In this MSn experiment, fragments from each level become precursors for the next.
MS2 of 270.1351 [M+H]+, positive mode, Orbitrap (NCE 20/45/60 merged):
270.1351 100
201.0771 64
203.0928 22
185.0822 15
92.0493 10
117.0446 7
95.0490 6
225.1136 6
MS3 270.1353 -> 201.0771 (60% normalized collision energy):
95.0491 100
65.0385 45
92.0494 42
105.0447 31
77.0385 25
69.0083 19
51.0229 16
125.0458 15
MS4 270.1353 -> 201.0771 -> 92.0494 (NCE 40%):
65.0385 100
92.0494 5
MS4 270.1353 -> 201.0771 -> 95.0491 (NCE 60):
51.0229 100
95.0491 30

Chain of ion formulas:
C14H16N5O+ -(C4H7N)-> C10H9N4O+
Elemental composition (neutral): C14H15N5O. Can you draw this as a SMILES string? Cc1nc(NC(=O)C(C)(C)C#N)nn1-c1ccccc1.
